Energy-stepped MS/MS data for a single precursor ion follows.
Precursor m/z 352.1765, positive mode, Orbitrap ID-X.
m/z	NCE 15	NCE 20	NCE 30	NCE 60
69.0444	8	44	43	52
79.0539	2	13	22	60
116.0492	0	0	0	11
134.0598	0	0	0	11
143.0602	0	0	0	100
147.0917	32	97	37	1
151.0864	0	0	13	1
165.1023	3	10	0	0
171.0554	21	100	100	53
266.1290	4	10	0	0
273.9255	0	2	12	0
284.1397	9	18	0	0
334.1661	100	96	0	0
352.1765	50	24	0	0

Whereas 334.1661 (C19H20N5O+) is the most intense fragment under gentle conditions, 143.0602 (C9H7N2+) prevails under harsh ones.
- Fragmented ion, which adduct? [M+H]+
- What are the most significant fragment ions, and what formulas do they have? 334.1661 C19H20N5O+, 284.1397 C16H18N3O2+, 266.1290 C16H16N3O+, 171.0554 C10H7N2O+, 151.0864 C8H11N2O+, 147.0917 C9H11N2+, 143.0602 C9H7N2+, 134.0598 C8H8NO+
- Molecular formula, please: C19H21N5O2
- Name: rac-N-[(1R,2R)-2-hydroxy-4-[(1H-pyrazol-1-yl)methyl]cyclopentyl]-3-(1H-pyrazol-3-yl)benzamide
- SMILES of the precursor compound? O=C(NC1CC(Cn2cccn2)CC1O)c1cccc(-c2ccn[nH]2)c1
